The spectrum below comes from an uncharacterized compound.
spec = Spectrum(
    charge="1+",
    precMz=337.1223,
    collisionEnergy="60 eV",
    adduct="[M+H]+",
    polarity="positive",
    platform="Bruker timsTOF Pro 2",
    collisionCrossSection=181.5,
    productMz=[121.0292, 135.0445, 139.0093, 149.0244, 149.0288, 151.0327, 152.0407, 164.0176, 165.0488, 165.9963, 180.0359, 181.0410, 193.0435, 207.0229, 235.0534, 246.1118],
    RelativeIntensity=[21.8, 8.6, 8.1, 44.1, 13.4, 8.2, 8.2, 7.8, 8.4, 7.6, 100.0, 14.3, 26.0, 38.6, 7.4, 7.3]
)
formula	C16H20N2O4S
smiles	COc1cc2nc(C)sc2cc1NC(=O)CC(C)(C)CC(=O)O
